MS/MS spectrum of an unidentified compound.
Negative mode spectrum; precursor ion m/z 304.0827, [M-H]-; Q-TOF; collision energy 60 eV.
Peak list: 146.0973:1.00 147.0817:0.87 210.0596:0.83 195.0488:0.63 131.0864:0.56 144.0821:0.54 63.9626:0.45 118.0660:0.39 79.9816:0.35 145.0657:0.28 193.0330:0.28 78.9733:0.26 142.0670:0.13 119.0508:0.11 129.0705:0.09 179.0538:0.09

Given [M-H]-, one obtains M = 304.0827 + 1.0073 = 305.0900 Da.
Against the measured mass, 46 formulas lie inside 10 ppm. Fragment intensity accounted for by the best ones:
C13H17F2NO3S +0.8 ppm, 100%
C7H18F2N5O2PS +4.2 ppm, 96%
C16H16FNO2S +4.6 ppm, 100%
C13H20FNO2S2 -6.5 ppm, 100%
C8H20FN3O4S2 +6.7 ppm, 92%
No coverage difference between C13H17F2NO3S and C16H16FNO2S was observed; formula = C13H17F2NO3S (+0.8 ppm, RDBE 5).
Fragment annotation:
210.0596 C10H12NO2S-, loss of C3H4F2O
195.0488 C10H11O2S-, loss of C3H5F2NO
193.0330 C10H9O2S-, loss of C3H7F2NO
131.0864 C10H11-, loss of C3H5F2NO3S
79.9816 H2NO2S-, loss of C13H14F2O
78.9733 HNO2S-, loss of C13H15F2O
63.9626 O2S-, loss of C13H16F2NO
The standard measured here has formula C13H17F2NO3S and structure O=S(=O)(NCC(F)(F)CO)c1ccc2c(c1)CCCC2.
